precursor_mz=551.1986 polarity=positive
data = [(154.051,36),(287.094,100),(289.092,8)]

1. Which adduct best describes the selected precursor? [2M+Na]+
2. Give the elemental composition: C12H16N4OS
3. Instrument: Bruker timsTOF Pro 2
4. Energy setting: stepped 20/40/60 eV
5. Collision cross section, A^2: 226.9
